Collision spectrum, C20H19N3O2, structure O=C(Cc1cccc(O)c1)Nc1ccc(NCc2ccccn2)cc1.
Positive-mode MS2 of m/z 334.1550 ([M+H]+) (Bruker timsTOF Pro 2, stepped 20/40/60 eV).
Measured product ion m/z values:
strong (>30%): 334.155 [C20H20N3O2+] 242.105 [C14H14N2O2+] 108.069 [C6H8N2+]
medium (5-30%): 200.118 [C12H14N3+] 107.061 [C6H7N2+] 107.050 [C7H7O+] 80.050 [C5H6N+]
weak (<5%): 316.145 [C20H18N3O+] 81.057
